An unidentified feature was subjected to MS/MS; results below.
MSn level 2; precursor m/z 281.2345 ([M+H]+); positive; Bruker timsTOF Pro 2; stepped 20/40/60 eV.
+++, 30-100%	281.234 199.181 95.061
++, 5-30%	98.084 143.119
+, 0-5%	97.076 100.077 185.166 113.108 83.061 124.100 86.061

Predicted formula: C15H28N4O. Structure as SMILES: C(c1nccn1C)N1CCN(CC(O)C(C)(C)C)CC1.
